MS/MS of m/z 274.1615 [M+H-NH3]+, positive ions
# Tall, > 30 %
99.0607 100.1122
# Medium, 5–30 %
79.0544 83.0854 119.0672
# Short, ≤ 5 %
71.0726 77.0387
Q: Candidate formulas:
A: C14H24F2N2O2 (+0.6 ppm), C19H27Cl (+2.2 ppm), C9H22N8O3 (-2.5 ppm); 13 CHNOPSFCl formulas within 10 ppm
Q: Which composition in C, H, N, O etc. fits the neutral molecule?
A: C14H24F2N2O2
Q: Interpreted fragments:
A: 119.0672 C6H9F2+; 100.1122 C6H14N+; 99.0607 C6H8F+
Q: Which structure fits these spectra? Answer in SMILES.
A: C1(C(=O)NC(CC)(C(N)=O)C(C)C)CCC(F)(F)CC1
Q: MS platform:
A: Bruker timsTOF Pro 2
Q: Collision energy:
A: 40 eV
Q: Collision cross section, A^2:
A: 160.3
